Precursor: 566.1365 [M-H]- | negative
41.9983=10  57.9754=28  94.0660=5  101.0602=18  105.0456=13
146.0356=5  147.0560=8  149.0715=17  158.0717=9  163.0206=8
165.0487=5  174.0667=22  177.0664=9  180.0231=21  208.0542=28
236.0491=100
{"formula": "C23H29N5O8S2", "fragments": "208.0542 C9H10N3OS-, 180.0231 C7H6N3OS-, 57.9754 CNS-", "rdbe": "12", "class": "Lactams / Beta lactams", "name": "Cefcapene pivoxil", "smiles": "CCC=C(C(=O)NC1C(=O)N2C(C(=O)OCOC(=O)C(C)(C)C)=C(COC(N)=O)CSC12)c1csc(N)n1", "instrument": "Orbitrap ID-X, MSn scans merged into one pseudo-MS2", "collision_energy": "stepped or merged NCE 15/20/40/60"}
